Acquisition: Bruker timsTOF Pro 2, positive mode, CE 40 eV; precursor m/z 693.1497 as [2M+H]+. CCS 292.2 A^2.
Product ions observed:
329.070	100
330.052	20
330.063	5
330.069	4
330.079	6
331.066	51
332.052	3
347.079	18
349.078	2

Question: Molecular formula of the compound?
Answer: C17H15ClN2O4
Question: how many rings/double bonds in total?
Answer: 11
Question: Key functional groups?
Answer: carboxylic acid; amide; benzene ring; aryl chloride
Question: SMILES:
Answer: NC(=O)c1cc(NC(=O)CCc2ccc(C(=O)O)cc2)ccc1Cl
